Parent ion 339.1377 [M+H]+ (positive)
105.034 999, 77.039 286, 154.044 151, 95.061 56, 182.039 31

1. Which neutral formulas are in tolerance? C16H22N2O4S (+1.2 ppm), C9H19F5N6S (-2.3 ppm), C10H22ClF3N4O3 (-8.4 ppm); 65 CHNOPSFCl formulas within 10 ppm
2. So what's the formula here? C16H22N2O4S
3. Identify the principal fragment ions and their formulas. 105.034 C7H5O+, 95.061 C5H7N2+, 77.039 C6H5+
4. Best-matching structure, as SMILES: CCS(=O)(=O)CC(=O)NC1CCN(C(=O)c2ccccc2)CC1
5. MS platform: Bruker timsTOF Pro 2
6. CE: 40 eV
7. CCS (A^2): 175.9
